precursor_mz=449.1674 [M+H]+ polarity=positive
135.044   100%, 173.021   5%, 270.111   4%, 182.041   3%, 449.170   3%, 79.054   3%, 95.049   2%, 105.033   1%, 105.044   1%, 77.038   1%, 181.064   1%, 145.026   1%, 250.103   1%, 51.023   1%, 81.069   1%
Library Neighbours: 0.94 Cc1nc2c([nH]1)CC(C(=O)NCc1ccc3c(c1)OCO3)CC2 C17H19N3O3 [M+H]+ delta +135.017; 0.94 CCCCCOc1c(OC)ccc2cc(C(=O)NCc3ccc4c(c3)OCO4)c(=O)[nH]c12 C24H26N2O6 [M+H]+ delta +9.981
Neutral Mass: 448.1610
Candidate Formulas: C12H30FN8O3PS2 (-0.6 ppm), C17H32F3N2O2PS2 (+1.4 ppm), C23H23F3N2O4 (-1.9 ppm), C17H31ClF2N2O5S (-2.0 ppm), C21H31ClF2N2S2 (+3.6 ppm); 120 CHNOPSFCl formulas within 5 ppm
Formula: C23H23F3N2O4
Smiles: O1COc2ccc(CNC(=O)C3(C)CCN(C(=O)c4ccccc4C(F)(F)F)CC3)cc21
Name: N-[(2H-1,3-BENZODIOXOL-5-YL)METHYL]-4-METHYL-1-[2-(TRIFLUOROMETHYL)BENZOYL]PIPERIDINE-4-CARBOXAMIDE
Instrument: Orbitrap ID-X
Collision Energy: NCE 20/30/60 merged
